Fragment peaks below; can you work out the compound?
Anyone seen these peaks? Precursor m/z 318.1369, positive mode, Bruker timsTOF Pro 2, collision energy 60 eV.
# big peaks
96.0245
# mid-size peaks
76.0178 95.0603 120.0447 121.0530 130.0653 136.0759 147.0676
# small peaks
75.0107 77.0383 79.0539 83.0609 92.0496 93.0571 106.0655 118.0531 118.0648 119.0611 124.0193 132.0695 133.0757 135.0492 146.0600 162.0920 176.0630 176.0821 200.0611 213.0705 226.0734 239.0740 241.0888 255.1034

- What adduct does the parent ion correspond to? [M+H]+
- What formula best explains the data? C15H16FN5O2
- Structural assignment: Cn1nccc1C1NC(=O)CCC1NC(=O)c1ccc(F)cn1
